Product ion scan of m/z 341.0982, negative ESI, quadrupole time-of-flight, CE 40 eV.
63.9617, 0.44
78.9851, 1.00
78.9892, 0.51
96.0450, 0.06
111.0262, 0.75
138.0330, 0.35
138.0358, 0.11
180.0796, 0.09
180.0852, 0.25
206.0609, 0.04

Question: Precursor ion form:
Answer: [M-H]-
Question: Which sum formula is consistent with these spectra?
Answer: C15H19FN2O4S
Question: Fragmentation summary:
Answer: 111.0262 C6H4FO-, 78.9851 CH3O2S-, 63.9617 O2S-
Question: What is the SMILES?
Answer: O=C(NC1CCS(=O)(=O)C1)NC1CCCOc2ccc(F)cc21
